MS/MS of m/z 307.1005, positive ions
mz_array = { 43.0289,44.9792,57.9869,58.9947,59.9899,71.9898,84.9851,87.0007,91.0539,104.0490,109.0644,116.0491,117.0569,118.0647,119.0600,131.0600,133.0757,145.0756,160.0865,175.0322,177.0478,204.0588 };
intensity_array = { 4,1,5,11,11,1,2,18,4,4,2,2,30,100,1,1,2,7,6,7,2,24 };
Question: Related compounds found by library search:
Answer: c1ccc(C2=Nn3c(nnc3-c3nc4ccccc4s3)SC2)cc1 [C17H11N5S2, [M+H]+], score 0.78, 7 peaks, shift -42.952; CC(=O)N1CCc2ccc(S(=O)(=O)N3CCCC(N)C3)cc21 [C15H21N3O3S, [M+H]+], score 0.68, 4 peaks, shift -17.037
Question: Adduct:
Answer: [M+H]+
Question: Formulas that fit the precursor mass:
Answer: C13H19FO5S (-1.6 ppm), C17H14N4S (-2.3 ppm), C11H19ClN4O2S (+4.9 ppm); 23 CHNOPSFCl formulas within 5 ppm
Question: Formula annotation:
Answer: C17H14N4S
Question: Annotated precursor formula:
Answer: C17H15N4S+
Question: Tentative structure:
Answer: Cc1cccc(-c2nc3n(n2)N=C(c2ccccc2)CS3)c1
Question: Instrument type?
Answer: Orbitrap ID-X
Question: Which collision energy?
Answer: 60% (normalized)
